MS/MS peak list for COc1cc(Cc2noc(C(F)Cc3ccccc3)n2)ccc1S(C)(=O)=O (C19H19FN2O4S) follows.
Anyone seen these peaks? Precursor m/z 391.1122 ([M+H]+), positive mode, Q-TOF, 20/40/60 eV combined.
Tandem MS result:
312.127=100 137.060=39 162.079=27 188.059=23 131.051=22 161.072=22 103.055=21 189.066=18
CCS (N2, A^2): 180.5
